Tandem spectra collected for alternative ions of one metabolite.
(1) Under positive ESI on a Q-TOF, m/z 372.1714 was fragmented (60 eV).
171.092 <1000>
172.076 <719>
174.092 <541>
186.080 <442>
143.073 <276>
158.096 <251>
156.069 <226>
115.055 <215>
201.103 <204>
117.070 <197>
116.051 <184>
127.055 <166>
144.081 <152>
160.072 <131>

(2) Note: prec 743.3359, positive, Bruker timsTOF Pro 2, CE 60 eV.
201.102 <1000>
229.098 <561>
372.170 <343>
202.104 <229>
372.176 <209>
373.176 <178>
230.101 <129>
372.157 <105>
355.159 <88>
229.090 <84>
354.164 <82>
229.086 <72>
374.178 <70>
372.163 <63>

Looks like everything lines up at 371.1641 from 372.1714 as [M+H]+, 371.1643 from 743.3359 as [2M+H]+ neutral.
FORMULA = C23H21N3O2
FRAGMENTS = from the [2M+H]+ precursor, 372.170 C23H22N3O2+, 229.098 C13H13N2O2+, 201.102 C12H13N2O+
SMILES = CC(C)c1ccc2nc(CC(=O)Nc3cccc4ccccc34)[nH]c(=O)c2c1
